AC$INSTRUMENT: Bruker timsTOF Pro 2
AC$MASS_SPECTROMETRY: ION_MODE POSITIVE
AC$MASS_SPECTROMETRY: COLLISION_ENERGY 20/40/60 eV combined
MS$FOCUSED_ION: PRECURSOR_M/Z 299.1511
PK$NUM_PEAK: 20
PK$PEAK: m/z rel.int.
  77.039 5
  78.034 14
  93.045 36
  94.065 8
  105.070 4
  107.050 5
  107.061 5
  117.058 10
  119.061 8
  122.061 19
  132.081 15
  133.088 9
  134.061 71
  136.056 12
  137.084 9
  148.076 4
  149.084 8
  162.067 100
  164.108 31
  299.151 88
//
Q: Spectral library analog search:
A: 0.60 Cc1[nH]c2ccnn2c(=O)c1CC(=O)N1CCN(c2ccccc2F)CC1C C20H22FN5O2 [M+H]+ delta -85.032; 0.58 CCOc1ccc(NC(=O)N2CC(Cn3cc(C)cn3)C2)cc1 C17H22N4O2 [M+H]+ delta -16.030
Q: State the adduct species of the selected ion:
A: [M+H]+
Q: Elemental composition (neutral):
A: C16H18N4O2
Q: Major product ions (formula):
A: 164.108 C10H14NO+, 162.067 C8H8N3O+, 149.084 C7H9N4+, 134.061 C8H8NO+, 133.088 C9H11N+, 132.081 C9H10N+, 122.061 C7H8NO+, 117.058 C8H7N+
Q: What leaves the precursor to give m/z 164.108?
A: C6H5N3O
Q: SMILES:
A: COc1ccc(C)cc1NCCn1nc2ccccn2c1=O
Q: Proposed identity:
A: 2-{2-[(2-methoxy-5-methylphenyl)amino]ethyl}-2H,3H-[1,2,4]triazolo[4,3-a]pyridin-3-one
